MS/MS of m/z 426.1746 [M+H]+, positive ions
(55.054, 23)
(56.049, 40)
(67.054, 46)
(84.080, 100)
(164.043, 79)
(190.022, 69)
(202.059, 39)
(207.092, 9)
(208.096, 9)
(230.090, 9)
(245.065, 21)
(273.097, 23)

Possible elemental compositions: C12H30F2N5O5PS (0.0 ppm), C19H22F3N5O3 (-0.4 ppm), C11H30Cl2FN9OS (+4.3 ppm); 76 CHNOPSFCl formulas within 5 ppm. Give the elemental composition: C19H22F3N5O3. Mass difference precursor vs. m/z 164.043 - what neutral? C14H18N2O3. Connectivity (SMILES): COc1ccc(NC(=O)N2CCC(Nc3cc(C(F)(F)F)ncn3)CC2)cc1OC. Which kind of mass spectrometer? Orbitrap ID-X. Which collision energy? NCE 60.
